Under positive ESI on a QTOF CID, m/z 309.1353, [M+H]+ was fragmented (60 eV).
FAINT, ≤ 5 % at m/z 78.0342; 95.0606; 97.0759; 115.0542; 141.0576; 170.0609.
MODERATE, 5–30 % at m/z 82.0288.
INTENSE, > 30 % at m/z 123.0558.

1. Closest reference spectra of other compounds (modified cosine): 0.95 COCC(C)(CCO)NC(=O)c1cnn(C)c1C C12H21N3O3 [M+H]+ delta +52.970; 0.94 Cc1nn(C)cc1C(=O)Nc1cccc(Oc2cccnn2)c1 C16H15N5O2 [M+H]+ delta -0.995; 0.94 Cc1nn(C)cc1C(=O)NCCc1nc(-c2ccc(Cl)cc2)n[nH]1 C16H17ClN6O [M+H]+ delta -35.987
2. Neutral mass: 308.1273
3. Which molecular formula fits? C17H16N4O2
4. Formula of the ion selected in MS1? C17H17N4O2+
5. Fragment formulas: 123.0558 C6H7N2O+
6. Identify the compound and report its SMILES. Cc1nn(C)cc1C(=O)Nc1cccc(Oc2ccccn2)c1
